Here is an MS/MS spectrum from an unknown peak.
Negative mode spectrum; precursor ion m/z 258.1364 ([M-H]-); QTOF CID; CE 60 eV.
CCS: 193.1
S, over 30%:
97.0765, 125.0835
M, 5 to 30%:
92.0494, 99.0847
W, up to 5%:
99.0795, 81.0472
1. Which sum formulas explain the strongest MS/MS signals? 125.0835 C5H9N4-, 92.0494 C6H6N-
2. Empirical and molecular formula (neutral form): C13H17N5O
3. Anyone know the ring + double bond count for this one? 8
4. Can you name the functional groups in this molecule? amide; benzene ring
5. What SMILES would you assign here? CC(C)(C)c1nnnn1CC(=O)Nc1ccccc1
6. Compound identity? 2-(5-tert-butyl-1H-1,2,3,4-tetrazol-1-yl)-N-phenylacetamide
